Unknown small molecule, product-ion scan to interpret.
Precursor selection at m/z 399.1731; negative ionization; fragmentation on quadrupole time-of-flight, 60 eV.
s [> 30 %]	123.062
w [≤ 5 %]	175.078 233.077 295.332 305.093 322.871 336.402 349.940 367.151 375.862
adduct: [M+HCOO]-
formula: C21H23FN2O2
smiles: CC(C(=O)NC1CCN(C(=O)c2ccccc2)CC1)c1cccc(F)c1
name: N-(1-benzoylpiperidin-4-yl)-2-(3-fluorophenyl)propanamide
